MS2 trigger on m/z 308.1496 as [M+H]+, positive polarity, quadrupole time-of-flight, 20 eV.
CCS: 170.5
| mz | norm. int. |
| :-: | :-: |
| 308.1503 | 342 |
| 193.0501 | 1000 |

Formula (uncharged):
C16H21NO5
Annotate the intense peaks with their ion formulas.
193.0501 C10H9O4+
Double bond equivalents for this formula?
7
Write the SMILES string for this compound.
COc1cc(C(=O)N2CC(C)OCC2C)cc2c1OCCO2
What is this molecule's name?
4-(8-methoxy-2,3-dihydro-1,4-benzodioxine-6-carbonyl)-2,5-dimethylmorpholine
